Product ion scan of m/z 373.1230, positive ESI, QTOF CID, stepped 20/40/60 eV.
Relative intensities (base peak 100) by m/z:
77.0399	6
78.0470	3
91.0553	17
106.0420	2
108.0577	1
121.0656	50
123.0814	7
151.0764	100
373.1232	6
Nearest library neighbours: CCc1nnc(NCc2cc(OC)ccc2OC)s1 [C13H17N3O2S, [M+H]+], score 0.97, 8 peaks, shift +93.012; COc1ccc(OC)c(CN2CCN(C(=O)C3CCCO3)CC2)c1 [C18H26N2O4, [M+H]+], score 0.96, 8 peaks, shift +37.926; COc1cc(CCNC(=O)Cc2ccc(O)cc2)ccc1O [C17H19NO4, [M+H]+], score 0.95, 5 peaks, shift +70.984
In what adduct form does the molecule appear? [M+H]+
Candidate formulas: C19H20N2O4S (+3.6 ppm), C11H17ClN10O3 (-4.4 ppm), C22H14F2N4 (-7.9 ppm); 130 CHNOPSFCl formulas within 10 ppm
Elemental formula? C19H20N2O4S
Peak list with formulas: 151.0764 C9H11O2+; 123.0814 C8H11O+; 121.0656 C8H9O+; 91.0553 C7H7+; 77.0399 C6H5+
What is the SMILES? COc1ccc(OC)c(CNS(=O)(=O)c2cccc3cc(C)cnc23)c1
State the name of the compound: N-[(2,5-dimethoxyphenyl)methyl]-3-methylquinoline-8-sulfonamide
